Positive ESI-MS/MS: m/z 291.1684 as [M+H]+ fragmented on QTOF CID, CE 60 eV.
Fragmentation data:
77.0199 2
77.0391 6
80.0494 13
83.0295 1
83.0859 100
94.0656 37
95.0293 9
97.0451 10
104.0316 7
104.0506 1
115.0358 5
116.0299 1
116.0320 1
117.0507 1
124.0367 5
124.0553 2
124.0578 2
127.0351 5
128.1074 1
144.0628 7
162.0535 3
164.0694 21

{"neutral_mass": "290.1606", "precursor_ion": "C14H22F3N2O+", "fragments": "164.0694 C7H9F3N+, 104.0316 C4H4F2N+, 94.0656 C6H8N+, 83.0859 C6H11+, 80.0494 C5H6N+", "formula": "C14H21F3N2O", "rdbe": "4", "groups": "amide; secondary amine; piperidine; pyrrolidine; trifluoromethyl", "smiles": "CC1(C(=O)NCC23CNCC2(C(F)(F)F)C3)CCCC1", "name": "rac-1-methyl-N-{[(1R,5S)-5-(trifluoromethyl)-3-azabicyclo[3.1.0]hexan-1-yl]methyl}cyclopentane-1-carboxamide"}
